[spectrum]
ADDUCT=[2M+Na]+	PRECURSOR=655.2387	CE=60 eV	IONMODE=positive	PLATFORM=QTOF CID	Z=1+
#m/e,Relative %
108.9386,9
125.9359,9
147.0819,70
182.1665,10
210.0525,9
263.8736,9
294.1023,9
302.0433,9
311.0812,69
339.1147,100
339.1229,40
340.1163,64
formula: C17H20N2O2S
fragments: 210.0525 C11H9NNaO2+, 147.0819 C10H11O+
groups: amide; methoxy; benzene ring; thiazole
smiles: COc1ccc(C2(C(=O)NC(C)c3nccs3)CCC2)cc1
